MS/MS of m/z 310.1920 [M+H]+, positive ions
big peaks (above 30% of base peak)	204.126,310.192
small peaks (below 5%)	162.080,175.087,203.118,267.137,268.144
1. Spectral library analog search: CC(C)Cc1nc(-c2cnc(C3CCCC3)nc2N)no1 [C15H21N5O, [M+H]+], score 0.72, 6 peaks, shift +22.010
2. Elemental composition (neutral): C19H23N3O
3. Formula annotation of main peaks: 204.126 C12H16N2O+
4. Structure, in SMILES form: CCCN1C(=O)CCc2cc(NCc3ccc(C)cn3)ccc21
5. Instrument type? Bruker timsTOF Pro 2
6. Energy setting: 20 eV
7. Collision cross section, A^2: 184.8
